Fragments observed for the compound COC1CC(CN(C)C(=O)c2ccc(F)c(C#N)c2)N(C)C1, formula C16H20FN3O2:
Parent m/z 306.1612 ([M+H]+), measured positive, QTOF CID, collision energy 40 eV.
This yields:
+++ (above 30% of base peak): 148.0200 [C8H3FNO+],96.0813 [C6H10N+],128.1075 [C7H14NO+],94.0657 [C6H8N+]
++ (5-30%): 82.0660 [C5H8N+],81.0583 [C5H7N+],80.0504,114.0920 [C6H12NO+]
CCS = 172.2
